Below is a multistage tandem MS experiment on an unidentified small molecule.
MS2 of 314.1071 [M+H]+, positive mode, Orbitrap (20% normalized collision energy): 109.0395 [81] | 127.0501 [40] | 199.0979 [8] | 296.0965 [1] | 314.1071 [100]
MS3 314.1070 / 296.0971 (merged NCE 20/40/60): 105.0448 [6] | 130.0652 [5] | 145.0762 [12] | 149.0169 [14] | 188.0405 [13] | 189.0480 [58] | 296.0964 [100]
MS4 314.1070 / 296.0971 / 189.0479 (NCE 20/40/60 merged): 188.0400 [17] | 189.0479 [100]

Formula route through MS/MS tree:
C15H16N5OS+, minus H2O gives C15H14N5S+, minus C5H5N3 gives C10H9N2S+
Formula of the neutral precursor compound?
C15H15N5OS
Annotated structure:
c1cc(Nc2nc(C)cs2)ccc1NC(=O)c1ccn(C)n1
